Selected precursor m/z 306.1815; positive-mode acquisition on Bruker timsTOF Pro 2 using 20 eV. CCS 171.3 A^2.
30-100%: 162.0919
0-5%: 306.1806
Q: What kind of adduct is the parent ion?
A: [M+H]+
Q: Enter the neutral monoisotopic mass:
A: 305.1739
Q: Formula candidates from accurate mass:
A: C16H23N3O3 (+0.9 ppm), C9H23N9OS (-1.3 ppm), C14H25F2N3S (+1.6 ppm), C15H28ClNO3 (-5.1 ppm), C11H23F4N3O2 (+5.2 ppm); 15 CHNOPSFCl formulas within 10 ppm
Q: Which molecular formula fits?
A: C16H23N3O3
Q: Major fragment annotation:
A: 162.0919 C10H12NO+
Q: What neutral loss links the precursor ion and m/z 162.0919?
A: C6H12N2O2
Q: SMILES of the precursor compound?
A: Cc1cc(C(=O)N2CCCC(O)(C(N)=O)C2)c(C)n1C1CC1
